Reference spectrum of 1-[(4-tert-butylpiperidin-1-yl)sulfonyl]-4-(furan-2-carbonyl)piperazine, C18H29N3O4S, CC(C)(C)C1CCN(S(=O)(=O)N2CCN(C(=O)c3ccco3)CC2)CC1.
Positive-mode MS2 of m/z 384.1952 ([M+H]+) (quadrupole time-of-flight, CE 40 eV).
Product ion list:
68.0498 78 C4H6N+
83.0604 103 C4H7N2+
84.0682 105 C4H8N2+
84.0808 70 C5H10N+
95.0133 999 C5H3O2+
97.1016 80 C7H13+
98.0971 43
111.0563 29 C5H7N2O+
112.0399 30 C5H6NO2+
126.1282 60 C8H16N+
140.1441 485 C9H18N+
142.1595 55 C9H20N+
168.1389 48
179.0823 248 C9H11N2O2+
236.1651 120
384.1970 42 C18H30N3O4S+
Collision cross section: 193.4
